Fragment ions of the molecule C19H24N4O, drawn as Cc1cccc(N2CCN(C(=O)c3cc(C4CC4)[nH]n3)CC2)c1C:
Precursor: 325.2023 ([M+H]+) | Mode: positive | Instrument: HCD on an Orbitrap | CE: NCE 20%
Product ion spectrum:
Abundant, above 30% of base peak: [325.2026 [C19H25N4O+]]
Less abundant, 5-30%: [282.1607 [C17H20N3O+] 178.0977 [C9H12N3O+] 204.1134 [C11H14N3O+]]
Low abundance, below 5%: [176.0820 [C9H10N3O+] 191.1544 [C12H19N2+]]
